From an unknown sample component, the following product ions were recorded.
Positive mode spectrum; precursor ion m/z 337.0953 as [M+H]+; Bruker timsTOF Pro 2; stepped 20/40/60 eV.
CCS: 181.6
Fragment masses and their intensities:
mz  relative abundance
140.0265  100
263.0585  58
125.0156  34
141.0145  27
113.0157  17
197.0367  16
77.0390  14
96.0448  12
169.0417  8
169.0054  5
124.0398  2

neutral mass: 336.0877
fragments: 263.0585 C13H12ClN2O2+, 197.0367 C10H10ClO2+, 169.0417 C9H10ClO+, 140.0265 C7H7ClN+, 125.0156 C7H6Cl+, 113.0157 C6H6Cl+, 96.0448 C5H6NO+, 77.0390 C6H5+
neutral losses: C3H6O2 (C3H6O2 (methyl acetate or propionic acid)) to 263.0585
formula: C16H17ClN2O4
rdbe: 9
smiles: CCOC(=O)C(NC(=O)Cc1cc(C)on1)c1ccc(Cl)cc1
